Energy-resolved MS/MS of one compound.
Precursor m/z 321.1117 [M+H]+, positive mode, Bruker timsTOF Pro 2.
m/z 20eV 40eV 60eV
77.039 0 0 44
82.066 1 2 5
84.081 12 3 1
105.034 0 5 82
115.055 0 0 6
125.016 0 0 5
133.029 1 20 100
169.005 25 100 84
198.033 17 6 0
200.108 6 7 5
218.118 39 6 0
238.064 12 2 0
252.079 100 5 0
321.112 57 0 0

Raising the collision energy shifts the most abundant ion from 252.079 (C13H15ClNO2+) to 133.029 (C8H5O2+).
Question: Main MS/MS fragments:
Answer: 252.079 C13H15ClNO2+, 238.064 C12H13ClNO2+, 218.118 C13H16NO2+, 198.033 C9H9ClNO2+, 169.005 C8H6ClO2+, 133.029 C8H5O2+, 105.034 C7H5O+, 84.081 C5H10N+
Question: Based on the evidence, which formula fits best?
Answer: C15H17ClN4O2
Question: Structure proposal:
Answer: O=C(O)c1cccc(CN2CCCC(n3ccnn3)C2)c1Cl
